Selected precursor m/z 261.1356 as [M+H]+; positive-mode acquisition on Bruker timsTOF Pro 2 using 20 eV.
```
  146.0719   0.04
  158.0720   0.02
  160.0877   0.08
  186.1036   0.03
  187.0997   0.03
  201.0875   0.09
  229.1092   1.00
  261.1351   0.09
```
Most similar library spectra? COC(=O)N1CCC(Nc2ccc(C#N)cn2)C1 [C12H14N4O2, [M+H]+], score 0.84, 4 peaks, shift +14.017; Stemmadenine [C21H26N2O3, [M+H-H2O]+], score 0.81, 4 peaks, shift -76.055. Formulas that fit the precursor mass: C8H19F3N4S (+0.3 ppm), C12H21ClN2O2 (-3.2 ppm), C13H16N4O2 (+3.8 ppm), C13H24OS2 (+5.6 ppm); 12 CHNOPSFCl formulas within 10 ppm. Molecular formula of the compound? C13H16N4O2. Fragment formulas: 229.1092 C12H13N4O+; 187.0997 C10H11N4+; 186.1036 C11H12N3+; 160.0877 C9H10N3+; 146.0719 C8H8N3+. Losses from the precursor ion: CH4O (methanol) to 229.1092. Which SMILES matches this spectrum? COC(=O)N1CCCN(c2ncccc2C#N)CC1.
